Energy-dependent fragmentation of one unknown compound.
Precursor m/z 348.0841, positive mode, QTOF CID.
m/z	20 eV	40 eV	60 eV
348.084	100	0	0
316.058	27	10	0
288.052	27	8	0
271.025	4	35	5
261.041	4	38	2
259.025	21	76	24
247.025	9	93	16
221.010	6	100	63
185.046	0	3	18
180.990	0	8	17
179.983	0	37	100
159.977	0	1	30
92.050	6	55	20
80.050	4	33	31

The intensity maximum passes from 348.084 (C13H14ClF3N5O+) at low energy to 179.983 (C6H2ClF3N+) at high energy.
Adduct	[M+H]+
Fragments	316.058 C12H10ClF3N5+; 261.041 C11H9ClF3N2+; 259.025 C11H7ClF3N2+; 247.025 C10H7ClF3N2+; 221.010 C8H5ClF3N2+; 179.983 C6H2ClF3N+
Formula	C13H13ClF3N5O
Smiles	COC1CN(c2ncc(C(F)(F)F)cc2Cl)CC1c1c[nH]nn1
